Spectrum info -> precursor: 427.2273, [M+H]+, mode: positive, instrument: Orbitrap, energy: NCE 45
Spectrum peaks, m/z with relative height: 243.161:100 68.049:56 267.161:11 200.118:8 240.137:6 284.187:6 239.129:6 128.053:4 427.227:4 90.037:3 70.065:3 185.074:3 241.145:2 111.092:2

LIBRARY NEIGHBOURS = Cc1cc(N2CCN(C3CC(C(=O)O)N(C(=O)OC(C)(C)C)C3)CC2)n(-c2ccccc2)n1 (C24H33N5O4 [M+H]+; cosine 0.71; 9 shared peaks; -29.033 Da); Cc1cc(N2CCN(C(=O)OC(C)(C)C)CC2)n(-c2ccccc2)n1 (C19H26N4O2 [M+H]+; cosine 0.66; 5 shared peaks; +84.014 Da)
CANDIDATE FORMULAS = C22H30N6OS (-0.4 ppm), C23H36Cl2N2O (-1.0 ppm), C27H32F2S (+1.7 ppm), C16H33Cl2FN8 (+2.6 ppm), C13H30F4N6O5 (-3.2 ppm); 57 CHNOPSFCl formulas within 5 ppm
FORMULA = C22H30N6OS
CLASS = Amino acids, peptides, and analogues
SMILES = Cc1cc(N2CCN(C3CNC(C(=O)N4CCSC4)C3)CC2)n(-c2ccccc2)n1
NAME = Teneligliptin
